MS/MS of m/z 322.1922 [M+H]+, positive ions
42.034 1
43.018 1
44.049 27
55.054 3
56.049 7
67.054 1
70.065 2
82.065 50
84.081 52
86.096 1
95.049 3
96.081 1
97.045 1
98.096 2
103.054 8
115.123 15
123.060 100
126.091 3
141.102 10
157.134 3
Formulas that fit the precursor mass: C17H24FN3O2 (-1.0 ppm), C20H23N3O (+2.5 ppm), C10H21F2N9O (+3.8 ppm), C12H27N5O3S (+4.6 ppm), C14H25F2N3O3 (-4.6 ppm); 10 CHNOPSFCl formulas within 5 ppm. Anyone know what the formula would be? C17H24FN3O2. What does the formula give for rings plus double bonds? 7. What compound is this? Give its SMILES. c1(C)cc(CNC(=O)N(C)CC2CCN(C(C)=O)C2)ccc1F. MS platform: Orbitrap ID-X. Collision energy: NCE 60.
